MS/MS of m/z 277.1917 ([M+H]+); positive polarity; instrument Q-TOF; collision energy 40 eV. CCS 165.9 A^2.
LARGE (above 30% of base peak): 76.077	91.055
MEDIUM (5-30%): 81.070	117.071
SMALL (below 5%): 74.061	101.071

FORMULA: C16H24N2O2
GROUPS: alcohol, urea, benzene ring
SMILES: c1(CC2CCC(NC(=O)N(C)CCO)C2)ccccc1
